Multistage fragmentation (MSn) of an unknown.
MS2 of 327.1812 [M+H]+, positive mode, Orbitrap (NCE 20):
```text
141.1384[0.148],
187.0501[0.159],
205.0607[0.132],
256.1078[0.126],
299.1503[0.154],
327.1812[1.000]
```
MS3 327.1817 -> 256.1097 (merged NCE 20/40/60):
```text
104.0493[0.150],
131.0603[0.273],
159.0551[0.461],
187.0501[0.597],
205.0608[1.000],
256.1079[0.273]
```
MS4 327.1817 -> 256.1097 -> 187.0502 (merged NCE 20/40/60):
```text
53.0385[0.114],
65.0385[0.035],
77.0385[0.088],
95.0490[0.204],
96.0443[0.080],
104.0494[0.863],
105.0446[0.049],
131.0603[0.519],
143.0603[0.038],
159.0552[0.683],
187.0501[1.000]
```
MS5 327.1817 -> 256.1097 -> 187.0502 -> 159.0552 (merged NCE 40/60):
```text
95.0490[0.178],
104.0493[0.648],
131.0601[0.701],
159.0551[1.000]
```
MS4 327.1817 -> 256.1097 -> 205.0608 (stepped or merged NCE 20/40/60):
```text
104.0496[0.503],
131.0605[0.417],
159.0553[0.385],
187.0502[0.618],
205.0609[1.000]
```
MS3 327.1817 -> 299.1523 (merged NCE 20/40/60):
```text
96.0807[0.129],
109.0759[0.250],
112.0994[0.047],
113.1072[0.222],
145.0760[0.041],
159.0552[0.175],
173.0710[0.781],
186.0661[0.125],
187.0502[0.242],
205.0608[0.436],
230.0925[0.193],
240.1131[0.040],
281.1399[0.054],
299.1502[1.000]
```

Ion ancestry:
C18H23N4O2+ -(C4H9N)-> C14H14N3O2+ -(C4H7N)-> C10H7N2O2+ -(CO)-> C9H7N2O+
C18H23N4O2+ -(C2H4)-> C16H19N4O2+
formula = C18H22N4O2
smiles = Cc1ccc2c(=O)c(C(=O)N3CCC(N4CCCC4)C3)c[nH]c2n1
